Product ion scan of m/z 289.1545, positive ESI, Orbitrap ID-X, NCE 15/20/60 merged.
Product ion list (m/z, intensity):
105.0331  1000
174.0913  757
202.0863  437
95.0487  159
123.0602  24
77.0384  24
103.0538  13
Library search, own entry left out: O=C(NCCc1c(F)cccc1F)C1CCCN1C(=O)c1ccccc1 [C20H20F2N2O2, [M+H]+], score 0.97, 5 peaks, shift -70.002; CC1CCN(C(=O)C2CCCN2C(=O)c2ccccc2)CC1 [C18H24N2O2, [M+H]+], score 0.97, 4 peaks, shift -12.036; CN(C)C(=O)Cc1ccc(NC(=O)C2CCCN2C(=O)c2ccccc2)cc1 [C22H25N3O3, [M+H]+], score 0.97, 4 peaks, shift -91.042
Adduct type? [M+H]+
Identify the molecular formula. C16H20N2O3
Are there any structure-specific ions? 105.0331 = benzoyl, 77.0384 = phenyl
Proposed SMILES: O=C(C1CCCN1C(=O)c1ccccc1)N1CCOCC1
